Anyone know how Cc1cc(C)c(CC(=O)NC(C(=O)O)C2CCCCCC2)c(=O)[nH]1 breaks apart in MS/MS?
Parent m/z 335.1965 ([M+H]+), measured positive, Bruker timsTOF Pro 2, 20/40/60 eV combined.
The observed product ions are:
strong [above 30% of base peak] | 164.071 136.076
medium [5-30%] | 126.128 108.082
weak [below 5%] | 335.197 172.134 93.058
Ion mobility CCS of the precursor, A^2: 186.1
